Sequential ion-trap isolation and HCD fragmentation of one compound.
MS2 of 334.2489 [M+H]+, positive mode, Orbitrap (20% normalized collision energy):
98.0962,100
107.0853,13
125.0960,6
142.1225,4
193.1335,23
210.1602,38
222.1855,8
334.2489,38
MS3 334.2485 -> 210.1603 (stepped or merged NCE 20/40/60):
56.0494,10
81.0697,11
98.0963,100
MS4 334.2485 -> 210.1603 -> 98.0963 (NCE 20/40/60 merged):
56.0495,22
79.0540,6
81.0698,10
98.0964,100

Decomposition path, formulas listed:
C19H32N3O2+ -(C8H12O)-> C11H20N3O+ -(C5H8N2O)-> C6H12N+
{"formula": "C19H31N3O2", "smiles": "C(C)(C)c1noc(C2(NC(=O)CCC3CCCC3)CCCCC2)n1"}
